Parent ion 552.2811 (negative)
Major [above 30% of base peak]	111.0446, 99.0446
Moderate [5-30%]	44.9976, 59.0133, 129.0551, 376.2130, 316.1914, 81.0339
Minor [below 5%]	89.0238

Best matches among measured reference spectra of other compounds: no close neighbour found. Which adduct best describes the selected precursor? [M+HCOO]-. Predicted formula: C27H41NO8. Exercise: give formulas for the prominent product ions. 111.0446 C6H7O2-; 99.0446 C5H7O2-; 44.9976 CHO2-. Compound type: Fatty Acyls. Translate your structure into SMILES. CC(=O)OC(C)C=CC(=O)NC1CC(C)C(CC=C(C)C=CC2OC(C)(O)CC3(CO3)C2O)OC1C. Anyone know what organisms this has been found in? Burkholderia thailandensis. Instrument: Orbitrap ID-X. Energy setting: 15% (normalized).
